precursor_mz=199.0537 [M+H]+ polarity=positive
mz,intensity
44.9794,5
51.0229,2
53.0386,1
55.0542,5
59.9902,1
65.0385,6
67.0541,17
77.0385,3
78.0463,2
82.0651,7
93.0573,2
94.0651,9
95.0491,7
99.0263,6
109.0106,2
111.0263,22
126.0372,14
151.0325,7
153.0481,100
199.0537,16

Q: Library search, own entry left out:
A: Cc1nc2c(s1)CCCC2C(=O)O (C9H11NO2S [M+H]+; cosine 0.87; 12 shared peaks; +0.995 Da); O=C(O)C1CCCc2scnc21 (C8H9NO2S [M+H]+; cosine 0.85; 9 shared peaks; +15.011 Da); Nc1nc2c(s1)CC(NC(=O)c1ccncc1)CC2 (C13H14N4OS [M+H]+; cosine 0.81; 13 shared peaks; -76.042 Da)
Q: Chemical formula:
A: C8H10N2O2S
Q: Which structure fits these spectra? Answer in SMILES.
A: Nc1nc2c(s1)CCCC2C(=O)O
Q: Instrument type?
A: Orbitrap ID-X, MSn scans merged into one pseudo-MS2
Q: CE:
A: merged NCE 20/30/40/60
